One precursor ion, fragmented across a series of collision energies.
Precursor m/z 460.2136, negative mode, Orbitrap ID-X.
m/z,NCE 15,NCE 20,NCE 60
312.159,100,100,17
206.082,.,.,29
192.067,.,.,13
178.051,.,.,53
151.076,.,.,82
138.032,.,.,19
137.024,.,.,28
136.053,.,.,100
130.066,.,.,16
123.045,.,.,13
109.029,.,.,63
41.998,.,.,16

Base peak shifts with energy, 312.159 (C19H22NO3-) first, then 136.053 (C8H8O2-) at the top of the ramp.
{"adduct": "[M-H]-", "formula": "C28H31NO5", "smiles": "COc1cc(C(=O)N(CCCc2ccccc2)Cc2ccc(CC(=O)O)cc2)cc(OC)c1C"}
